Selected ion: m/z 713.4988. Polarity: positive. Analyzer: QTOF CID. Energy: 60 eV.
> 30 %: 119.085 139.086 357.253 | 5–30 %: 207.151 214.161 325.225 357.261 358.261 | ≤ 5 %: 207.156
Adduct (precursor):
[2M+H]+
exact_mass_neutral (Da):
356.2464
Exercise: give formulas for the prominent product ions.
357.253 C22H33N2O2+, 214.161 C15H20N+, 207.151 C12H19N2O+, 139.086 C7H11N2O+, 119.085 C9H11+
Determine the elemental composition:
C22H32N2O2
Suggested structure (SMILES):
C1N(C(=O)CC2(OC)CCC2)CC12CCN(Cc1cc(C)cc(C)c1)C2
